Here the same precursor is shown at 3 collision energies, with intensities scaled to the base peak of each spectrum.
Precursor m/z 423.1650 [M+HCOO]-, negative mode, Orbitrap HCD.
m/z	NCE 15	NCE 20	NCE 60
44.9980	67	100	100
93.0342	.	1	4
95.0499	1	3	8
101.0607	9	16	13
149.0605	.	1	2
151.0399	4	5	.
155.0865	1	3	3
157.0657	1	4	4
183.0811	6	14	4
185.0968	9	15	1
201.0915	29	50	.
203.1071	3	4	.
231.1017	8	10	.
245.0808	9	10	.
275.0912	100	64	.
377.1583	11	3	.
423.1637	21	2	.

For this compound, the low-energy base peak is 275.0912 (C15H15O5-) and the high-energy base peak is 44.9980 (CHO2-).
Q: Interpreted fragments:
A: 377.1583 C20H25O7-; 275.0912 C15H15O5-; 201.0915 C13H13O2-; 185.0968 C13H13O-; 101.0607 C5H9O2-; 44.9980 CHO2-
Q: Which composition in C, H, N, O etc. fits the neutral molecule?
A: C20H26O7
Q: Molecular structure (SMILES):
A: C=C1C(=O)OC2C=C(CO)CCC=C(C=O)C(O)C(OC(=O)C(C)CC)C12
Q: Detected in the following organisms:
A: Lecocarpus pinnatifidus, Acanthospermum hispidum
